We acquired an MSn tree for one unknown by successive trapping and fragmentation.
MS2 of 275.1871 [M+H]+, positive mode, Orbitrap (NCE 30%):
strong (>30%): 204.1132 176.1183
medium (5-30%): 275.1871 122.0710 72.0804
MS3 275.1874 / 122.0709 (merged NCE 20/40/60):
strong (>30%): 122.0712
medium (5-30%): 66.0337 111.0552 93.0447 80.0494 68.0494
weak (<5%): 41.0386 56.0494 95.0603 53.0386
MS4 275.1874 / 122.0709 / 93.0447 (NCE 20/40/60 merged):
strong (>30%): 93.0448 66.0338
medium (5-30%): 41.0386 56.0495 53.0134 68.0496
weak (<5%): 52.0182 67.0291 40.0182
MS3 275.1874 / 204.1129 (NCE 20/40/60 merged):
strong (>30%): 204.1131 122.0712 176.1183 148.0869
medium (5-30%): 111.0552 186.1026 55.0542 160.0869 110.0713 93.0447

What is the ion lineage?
C15H23N4O+, minus C9H15NO gives C6H8N3+, minus CH3N gives C5H5N2+
C15H23N4O+, minus C4H9N gives C11H14N3O+
formula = C15H22N4O
smiles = Cc1ccnc(N2CCC(C(=O)N3CCCC3)CC2)n1
